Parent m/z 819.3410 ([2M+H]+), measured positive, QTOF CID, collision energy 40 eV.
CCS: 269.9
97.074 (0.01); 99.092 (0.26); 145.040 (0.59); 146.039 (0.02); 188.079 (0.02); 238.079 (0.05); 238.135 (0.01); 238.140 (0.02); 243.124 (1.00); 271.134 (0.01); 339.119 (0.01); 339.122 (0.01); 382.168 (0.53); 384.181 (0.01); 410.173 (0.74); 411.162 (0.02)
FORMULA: C20H20FN7O2
GROUPS: amide, tertiary amine, benzene ring, piperazine, aryl fluoride
SMILES: O=C(CN1CCN(C(=O)c2cccc(-n3cnnn3)c2)CC1)Nc1cccc(F)c1
